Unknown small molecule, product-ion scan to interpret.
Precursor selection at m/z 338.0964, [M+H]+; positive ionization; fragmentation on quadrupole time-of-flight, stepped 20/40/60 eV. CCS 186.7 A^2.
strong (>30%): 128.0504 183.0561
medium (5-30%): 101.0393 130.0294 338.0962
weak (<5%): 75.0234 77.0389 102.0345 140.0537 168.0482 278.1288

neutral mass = 337.0885
precursor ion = C18H16N3O2S+
fragments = 183.0561 C11H7N2O+; 140.0537 C7H10NS+; 128.0504 C9H6N+; 102.0345 C7H4N+
diagnostic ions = 77.0389 = phenyl
formula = C18H15N3O2S
rdbe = 13
groups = nitrile, benzene ring, thiazole
smiles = N#Cc1ccc(-c2cnc(Cn3c4c(sc3=O)CCCC4)o2)cc1
name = 4-{2-[(2-oxo-2,3,4,5,6,7-hexahydro-1,3-benzothiazol-3-yl)methyl]-1,3-oxazol-5-yl}benzonitrile
